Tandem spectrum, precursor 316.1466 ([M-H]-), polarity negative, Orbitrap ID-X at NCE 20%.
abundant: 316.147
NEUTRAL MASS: 317.1540
FORMULA: C17H20FN3O2
RDBE: 9
